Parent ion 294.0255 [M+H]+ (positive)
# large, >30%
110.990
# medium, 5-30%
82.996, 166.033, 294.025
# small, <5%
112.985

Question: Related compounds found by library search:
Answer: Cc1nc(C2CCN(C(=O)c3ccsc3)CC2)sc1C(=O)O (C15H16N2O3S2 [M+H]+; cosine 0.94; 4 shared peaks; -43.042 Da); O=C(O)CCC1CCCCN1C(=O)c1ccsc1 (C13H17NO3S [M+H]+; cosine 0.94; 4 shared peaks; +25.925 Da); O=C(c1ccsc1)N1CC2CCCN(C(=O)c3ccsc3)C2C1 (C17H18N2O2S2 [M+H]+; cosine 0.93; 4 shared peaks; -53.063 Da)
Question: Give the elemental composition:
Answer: C13H11NO3S2
Question: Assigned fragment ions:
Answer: 166.033 C8H8NOS+; 110.990 C5H3OS+; 82.996 C4H3S+
Question: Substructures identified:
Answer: carboxylic acid; amide; thiophene
Question: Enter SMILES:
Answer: O=C(Nc1sc2c(c1C(=O)O)CCC2)c1ccsc1
Question: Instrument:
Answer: Bruker timsTOF Pro 2
Question: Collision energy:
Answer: stepped 20/40/60 eV
Question: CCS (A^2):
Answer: 159.1
